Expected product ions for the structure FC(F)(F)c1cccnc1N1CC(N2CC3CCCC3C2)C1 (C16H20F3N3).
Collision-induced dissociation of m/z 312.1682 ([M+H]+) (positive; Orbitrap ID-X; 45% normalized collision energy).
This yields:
58.065 3
81.070 4
124.112 100
150.128 26
173.032 2
181.057 4
189.064 4
201.064 10
203.079 5
